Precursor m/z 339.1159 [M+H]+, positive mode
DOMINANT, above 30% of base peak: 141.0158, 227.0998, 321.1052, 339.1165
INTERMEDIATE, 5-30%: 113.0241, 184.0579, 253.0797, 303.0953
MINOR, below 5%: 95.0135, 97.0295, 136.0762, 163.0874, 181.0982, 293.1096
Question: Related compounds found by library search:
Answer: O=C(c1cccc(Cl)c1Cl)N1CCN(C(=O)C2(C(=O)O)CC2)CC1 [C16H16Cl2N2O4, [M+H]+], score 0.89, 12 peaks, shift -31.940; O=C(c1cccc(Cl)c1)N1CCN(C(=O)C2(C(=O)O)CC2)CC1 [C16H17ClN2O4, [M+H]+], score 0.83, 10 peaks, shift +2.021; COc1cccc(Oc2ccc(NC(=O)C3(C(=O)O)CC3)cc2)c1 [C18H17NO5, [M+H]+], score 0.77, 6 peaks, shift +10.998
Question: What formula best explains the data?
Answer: C16H16F2N2O4
Question: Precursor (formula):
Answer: C16H17F2N2O4+
Question: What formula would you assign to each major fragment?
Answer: 321.1052 C16H15F2N2O3+, 303.0953 C16H13F2N2O2+, 293.1096 C15H15F2N2O2+, 253.0797 C12H11F2N2O2+, 227.0998 C11H13F2N2O+, 184.0579 C9H8F2NO+, 141.0158 C7H3F2O+
Question: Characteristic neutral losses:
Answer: H2O (water) to 321.1052; H4O2 (two waters) to 303.0953; CH2O2 (formic acid (or H2O + CO)) to 293.1096
Question: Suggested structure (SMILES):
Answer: O=C(c1c(F)cccc1F)N1CCN(C(=O)C2(C(=O)O)CC2)CC1
Question: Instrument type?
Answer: Bruker timsTOF Pro 2
Question: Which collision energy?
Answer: 20 eV
Question: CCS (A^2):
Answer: 173.7
